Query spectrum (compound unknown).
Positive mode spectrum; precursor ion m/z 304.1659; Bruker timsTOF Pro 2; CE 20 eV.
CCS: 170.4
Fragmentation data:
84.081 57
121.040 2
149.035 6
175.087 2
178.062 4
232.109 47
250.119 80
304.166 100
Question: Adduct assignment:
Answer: [M+H]+
Question: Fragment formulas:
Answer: 250.119 C12H16N3O3+, 232.109 C12H14N3O2+, 178.062 C8H8N3O2+, 149.035 C7H5N2O2+, 84.081 C5H10N+
Question: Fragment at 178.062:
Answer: C8H8N3O2+
Question: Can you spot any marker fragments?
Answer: 84.081 = tetrahydropyridinium (piperidine type)
Question: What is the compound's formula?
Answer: C16H21N3O3
Question: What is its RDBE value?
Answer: 8
Question: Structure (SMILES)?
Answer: C1(OCC2CC2)CCCN(C(=O)c2ccc(C(N)=O)cn2)C1
